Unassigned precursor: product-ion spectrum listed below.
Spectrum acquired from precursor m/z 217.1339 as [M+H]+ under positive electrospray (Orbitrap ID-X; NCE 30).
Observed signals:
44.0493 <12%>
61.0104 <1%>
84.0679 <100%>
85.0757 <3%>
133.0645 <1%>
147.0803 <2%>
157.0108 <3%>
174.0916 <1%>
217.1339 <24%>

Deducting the [M+H]+ adduct from the precursor gives 217.1339 - 1.0073 = 216.1266 Da.
Mass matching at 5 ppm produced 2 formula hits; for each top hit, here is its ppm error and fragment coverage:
C13H16N2O +1.7 ppm, 96%
C10H17FN2O2 -3.6 ppm, 94%
Result: C13H16N2O (+1.7 ppm, RDBE 7). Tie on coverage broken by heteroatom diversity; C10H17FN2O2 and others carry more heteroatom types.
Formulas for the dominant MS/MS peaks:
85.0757 C4H9N2+, loss of C9H8O
84.0679 C4H8N2+, loss of C9H9O
44.0493 C2H6N+, loss of C11H11NO
Substructure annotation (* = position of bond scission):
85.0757 *CC1=NCCN1
84.0679 *CC1=NCCN1
Chemical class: Benzenoids > Phenol ethers
Pretty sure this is cirazoline, C13H16N2O, SMILES c1ccc(C2CC2)c(OCC2=NCCN2)c1.
